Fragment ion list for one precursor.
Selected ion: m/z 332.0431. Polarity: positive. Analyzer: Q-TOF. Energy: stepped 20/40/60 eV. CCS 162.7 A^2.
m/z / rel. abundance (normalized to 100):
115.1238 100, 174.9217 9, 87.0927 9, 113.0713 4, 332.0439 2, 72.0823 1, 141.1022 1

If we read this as [M+H]+, the neutral should be 332.0431 - 1.0073 = 331.0358 Da.
The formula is C12H18BrN3OS (+1.3 ppm, RDBE 5).
Fragment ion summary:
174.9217 C5H4BrS+, loss of C7H15N3O
115.1238 C6H15N2+, loss of C6H4BrNOS
113.0713 C5H9N2O+, loss of C7H10BrNS
87.0927 C4H11N2+, loss of C8H8BrNOS
So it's CN1CCCN(C(=O)NCc2cc(Br)cs2)CC1, which fits C12H18BrN3OS.
